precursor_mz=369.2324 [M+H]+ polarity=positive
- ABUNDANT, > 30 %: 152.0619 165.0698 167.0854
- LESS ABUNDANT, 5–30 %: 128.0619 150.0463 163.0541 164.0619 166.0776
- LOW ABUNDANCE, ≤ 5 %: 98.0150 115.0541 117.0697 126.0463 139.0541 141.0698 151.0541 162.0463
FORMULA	C26H28N2
CLASS	Diphenylmethanes
SMILES	C(=Cc1ccccc1)CN1CCN(C(c2ccccc2)c2ccccc2)CC1
NAME	cinnarizine
INSTRUMENT	Orbitrap ID-X, MSn scans merged into one pseudo-MS2
COLLISION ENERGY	stepped or merged NCE 15/20/40/60
